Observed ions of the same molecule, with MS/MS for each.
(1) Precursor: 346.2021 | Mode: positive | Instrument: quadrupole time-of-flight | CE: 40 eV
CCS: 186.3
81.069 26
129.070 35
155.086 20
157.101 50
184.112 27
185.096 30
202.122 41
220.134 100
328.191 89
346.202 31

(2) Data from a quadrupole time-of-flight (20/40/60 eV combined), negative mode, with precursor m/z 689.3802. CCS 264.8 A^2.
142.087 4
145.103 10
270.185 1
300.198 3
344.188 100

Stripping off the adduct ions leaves 345.1948 from 346.2021 as [M+H]+, 345.1937 from 689.3802 as [2M-H]-.
What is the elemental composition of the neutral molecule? C20H27NO4. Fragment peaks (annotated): from the [2M-H]- precursor, 344.188 C20H26NO4-, 300.198 C19H26NO2-, 145.103 C11H13-, 142.087 C7H12NO2-. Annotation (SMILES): CC1CC(C(=O)N2CCC(Cc3ccccc3C(=O)O)CC2)CCO1.
